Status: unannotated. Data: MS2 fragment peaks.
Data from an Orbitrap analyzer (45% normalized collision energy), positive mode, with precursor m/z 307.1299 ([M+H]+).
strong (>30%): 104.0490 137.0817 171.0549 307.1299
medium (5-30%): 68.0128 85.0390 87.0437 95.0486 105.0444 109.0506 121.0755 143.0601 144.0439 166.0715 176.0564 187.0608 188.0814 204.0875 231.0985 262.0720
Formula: C16H14N6O
Smiles: c1cccc(Oc2cc(-n3nc(CC)c(C#N)c3N)ncn2)c1
